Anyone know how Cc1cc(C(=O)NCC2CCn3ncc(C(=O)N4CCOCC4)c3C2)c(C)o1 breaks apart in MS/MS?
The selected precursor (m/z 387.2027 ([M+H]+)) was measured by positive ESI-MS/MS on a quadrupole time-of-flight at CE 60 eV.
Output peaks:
81.0336 11 C5H5O+
106.0656 9 C7H8N+
123.0447 100 C7H7O2+
133.0769 7 C8H9N2+
135.0916 4 C8H11N2+
161.0715 64 C9H9N2O+
204.0774 19 C10H10N3O2+
212.0820 5
254.0932 7 C14H12N3O2+
266.0918 5 C15H12N3O2+
267.1001 5
282.1232 10 C16H16N3O2+
CCS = 193.0
